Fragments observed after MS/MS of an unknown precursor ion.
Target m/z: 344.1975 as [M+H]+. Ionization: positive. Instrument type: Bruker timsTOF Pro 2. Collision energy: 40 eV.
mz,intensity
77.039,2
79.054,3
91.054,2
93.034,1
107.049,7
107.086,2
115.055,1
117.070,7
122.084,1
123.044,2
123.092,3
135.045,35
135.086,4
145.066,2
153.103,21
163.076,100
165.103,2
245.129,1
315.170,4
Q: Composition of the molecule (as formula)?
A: C19H25N3O3
Q: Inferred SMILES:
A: Cn1ccnc1C1OCCC1CNCc1cccc2c1OCCCO2
